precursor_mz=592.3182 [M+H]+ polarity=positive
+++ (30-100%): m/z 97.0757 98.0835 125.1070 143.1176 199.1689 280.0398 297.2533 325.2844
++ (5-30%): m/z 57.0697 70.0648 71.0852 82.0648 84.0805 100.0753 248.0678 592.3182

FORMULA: C32H44F3N3O2S
PRECURSOR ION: C32H45F3N3O2S+
DIAGNOSTIC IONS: 57.0697 = butyl cation
CLASS: Benzothiazines / Phenothiazines
NAME: Fluphenazine decanoate
SMILES: CCCCCCCCCC(=O)OCCN1CCN(CCCN2c3ccccc3Sc3ccc(C(F)(F)F)cc32)CC1
INSTRUMENT: Orbitrap ID-X
COLLISION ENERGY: merged NCE 20/45/60
